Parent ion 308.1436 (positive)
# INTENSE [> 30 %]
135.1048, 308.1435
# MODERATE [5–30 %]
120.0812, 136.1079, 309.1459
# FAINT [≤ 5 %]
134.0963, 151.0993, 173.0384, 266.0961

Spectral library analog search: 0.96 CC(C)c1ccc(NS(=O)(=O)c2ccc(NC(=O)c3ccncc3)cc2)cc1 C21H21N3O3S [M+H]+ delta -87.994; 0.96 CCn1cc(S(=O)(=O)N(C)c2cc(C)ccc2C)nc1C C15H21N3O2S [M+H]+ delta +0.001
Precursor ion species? [M+H]+
Formula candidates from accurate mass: C12H22FN3O3S (-0.9 ppm), C10H16F3N7O (-1.7 ppm), C13H15F2N7 (+2.0 ppm), C15H21N3O2S (+2.9 ppm), C12H25N3O2S2 (-8.1 ppm); 31 CHNOPSFCl formulas within 10 ppm
Based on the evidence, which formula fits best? C15H21N3O2S
Precursor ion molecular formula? C15H22N3O2S+
Identify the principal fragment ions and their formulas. 135.1048 C9H13N+, 120.0812 C8H10N+
Ring/double-bond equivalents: 7
Identify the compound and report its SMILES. CCc1cccc(C)c1NS(=O)(=O)c1cn(C(C)C)cn1
Which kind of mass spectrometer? Bruker timsTOF Pro 2
CE: 20 eV
CCS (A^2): 172.0
